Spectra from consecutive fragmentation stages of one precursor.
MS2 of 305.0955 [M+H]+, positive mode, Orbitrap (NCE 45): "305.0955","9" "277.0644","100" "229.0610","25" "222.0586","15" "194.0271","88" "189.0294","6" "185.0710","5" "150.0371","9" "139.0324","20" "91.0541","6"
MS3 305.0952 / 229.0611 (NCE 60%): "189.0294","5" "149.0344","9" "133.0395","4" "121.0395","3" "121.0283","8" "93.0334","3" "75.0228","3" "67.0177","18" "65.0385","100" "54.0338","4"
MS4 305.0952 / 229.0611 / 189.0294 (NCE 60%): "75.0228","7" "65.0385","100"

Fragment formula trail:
C15H17N2O3S+, minus C3H8S gives C12H9N2O3+, minus C3H4 gives C9H5N2O3+
{"formula": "C15H16N2O3S", "smiles": "c1cc(C(=O)OCC)ccc1Oc1cc(C)nc(SC)n1"}
